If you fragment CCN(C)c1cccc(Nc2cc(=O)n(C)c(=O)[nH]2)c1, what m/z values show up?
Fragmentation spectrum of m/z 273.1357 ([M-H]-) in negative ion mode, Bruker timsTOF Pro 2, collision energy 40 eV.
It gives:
119.0613:2[C7H7N2-] 120.0695:4[C7H8N2-] 143.0623:36 144.0662:33 145.0646:6 149.1082:11[C9H13N2-] 158.0850:5 173.1089:98 174.1054:30[C10H12N3-] 186.0675:2[C10H8N3O-] 243.0895:100[C12H11N4O2-] 273.1365:4[C14H17N4O2-]
